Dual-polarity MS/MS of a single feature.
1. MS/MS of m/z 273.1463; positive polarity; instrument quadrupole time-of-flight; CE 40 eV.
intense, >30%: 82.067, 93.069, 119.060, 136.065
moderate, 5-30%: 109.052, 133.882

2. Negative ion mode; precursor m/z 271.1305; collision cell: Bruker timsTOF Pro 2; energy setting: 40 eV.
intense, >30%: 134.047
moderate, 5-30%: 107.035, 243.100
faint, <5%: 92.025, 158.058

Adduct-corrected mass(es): 272.1390 from 273.1463 as [M+H]+; 272.1378 from 271.1305 as [M-H]-.
Give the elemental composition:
C13H16N6O
Label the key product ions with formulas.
from the [M+H]+ precursor, 136.065 C7H8N2O+; 119.060 C7H7N2+; 93.069 C7H9+; 82.067 C5H8N+
Substance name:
9-({[1,2,4]triazolo[4,3-a]pyrazin-8-yl}amino)-5-azaspiro[3.5]nonan-6-one
Report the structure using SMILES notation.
O=C1CCC(Nc2nccn3cnnc23)C2(CCC2)N1
